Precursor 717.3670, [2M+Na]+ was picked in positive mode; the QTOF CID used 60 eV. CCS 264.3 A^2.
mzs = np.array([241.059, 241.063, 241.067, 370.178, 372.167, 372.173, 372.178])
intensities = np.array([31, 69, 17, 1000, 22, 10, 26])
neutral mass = 347.1879
formula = C15H29N3O4S
